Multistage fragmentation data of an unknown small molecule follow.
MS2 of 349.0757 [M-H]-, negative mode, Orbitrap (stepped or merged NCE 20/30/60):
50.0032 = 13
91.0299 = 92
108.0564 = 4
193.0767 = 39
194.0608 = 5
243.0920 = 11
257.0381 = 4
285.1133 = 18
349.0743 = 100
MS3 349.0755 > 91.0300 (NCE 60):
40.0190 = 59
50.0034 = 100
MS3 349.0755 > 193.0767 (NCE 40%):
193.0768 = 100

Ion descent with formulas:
C18H13N4O2S- -(C13H10N2O2S)-> C5H3N2-
1. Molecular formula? C18H14N4O2S
2. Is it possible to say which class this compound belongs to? Biphenyls and derivatives
3. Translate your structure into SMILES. N#Cc1ccc(-c2ccc(S(=O)(=O)Nc3cccc(N)n3)cc2)cc1
